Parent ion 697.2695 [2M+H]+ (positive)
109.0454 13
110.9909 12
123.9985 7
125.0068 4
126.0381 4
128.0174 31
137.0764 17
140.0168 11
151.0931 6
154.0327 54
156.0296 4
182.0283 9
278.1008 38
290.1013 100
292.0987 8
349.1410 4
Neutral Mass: 348.1308
Formula: C18H21FN2O2S
Fragments: 290.1013 C16H17FNOS+; 278.1008 C15H17FNOS+; 137.0764 C9H10F+
Smiles: CC(=O)NCc1ccc(C(=O)NCC(C)(C)c2ccc(F)cc2)s1
Instrument: Bruker timsTOF Pro 2
Collision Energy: 60 eV
Ccs: 255.1
